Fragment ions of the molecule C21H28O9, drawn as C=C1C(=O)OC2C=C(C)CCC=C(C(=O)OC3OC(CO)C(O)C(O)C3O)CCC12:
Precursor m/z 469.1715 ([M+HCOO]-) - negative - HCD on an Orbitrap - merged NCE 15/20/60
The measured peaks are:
strong (>30%): 261.1118 [C15H17O4-]
medium (5-30%): 44.9979 [CHO2-] 217.1228 [C14H17O2-]
weak (<5%): 59.0135 [C2H3O2-] 111.0450 [C6H7O2-] 163.0760 173.1331 [C13H17-] 175.0757 423.1638 [C21H27O9-] 469.1693
